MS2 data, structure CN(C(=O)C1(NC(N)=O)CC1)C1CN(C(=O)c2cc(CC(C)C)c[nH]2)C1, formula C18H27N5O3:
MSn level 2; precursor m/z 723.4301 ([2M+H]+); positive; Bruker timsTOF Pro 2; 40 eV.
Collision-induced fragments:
362.2188 100 C18H28N5O3+
345.1927 3 C18H25N4O3+
319.2143 4 C17H27N4O2+
236.1767 25 C13H22N3O+
213.1342 4 C9H17N4O2+
